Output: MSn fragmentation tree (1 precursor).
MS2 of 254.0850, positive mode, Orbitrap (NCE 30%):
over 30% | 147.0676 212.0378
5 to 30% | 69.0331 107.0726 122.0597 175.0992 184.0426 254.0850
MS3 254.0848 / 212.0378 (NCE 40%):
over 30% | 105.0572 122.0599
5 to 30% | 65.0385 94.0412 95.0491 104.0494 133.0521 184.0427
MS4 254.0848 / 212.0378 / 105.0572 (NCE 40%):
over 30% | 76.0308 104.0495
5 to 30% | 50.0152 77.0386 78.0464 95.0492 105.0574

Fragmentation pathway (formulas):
C12H16NO3S+, minus C3H6 gives C9H10NO3S+, minus C2H3O3S gives C7H7N+
Adduct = [M+H]+
Formula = C12H15NO3S
Smiles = CN(C(=O)C1CC1)c1ccc(S(C)(=O)=O)cc1
